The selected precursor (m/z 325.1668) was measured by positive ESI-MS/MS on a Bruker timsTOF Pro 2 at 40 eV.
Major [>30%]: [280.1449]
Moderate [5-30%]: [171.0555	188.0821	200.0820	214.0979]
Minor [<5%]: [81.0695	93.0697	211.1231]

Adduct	[M+H]+
Neutral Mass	324.1586
Precursor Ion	C18H21N4O2+
Fragments	280.1449 C17H18N3O+, 214.0979 C12H12N3O+, 200.0820 C11H10N3O+
Neutral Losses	CH3NO (formamide (or NH3 + CO)) to 280.1449
Formula	C18H20N4O2
Rdbe	11
Groups	amide; aniline nitrogen; benzene ring; pyrrolidine; pyrimidine
Smiles	c1cnc(N2CC3CCCC3C2C(N)=O)nc1Oc1ccccc1
Name	2-(4-phenoxypyrimidin-2-yl)-octahydrocyclopenta[c]pyrrole-1-carboxamide
